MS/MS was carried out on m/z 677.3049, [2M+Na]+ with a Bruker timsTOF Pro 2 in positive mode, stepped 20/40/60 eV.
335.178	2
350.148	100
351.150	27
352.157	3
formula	C18H21N3O3
